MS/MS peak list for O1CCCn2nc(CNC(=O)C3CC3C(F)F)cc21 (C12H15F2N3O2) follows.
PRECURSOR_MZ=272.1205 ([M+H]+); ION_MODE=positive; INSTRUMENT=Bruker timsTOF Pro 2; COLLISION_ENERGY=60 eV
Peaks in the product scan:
137.0714 999
97.0401 107
71.0611 64
67.0185 63
80.0137 57
109.0402 42
91.0361 30
Ion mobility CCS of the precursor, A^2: 161.8
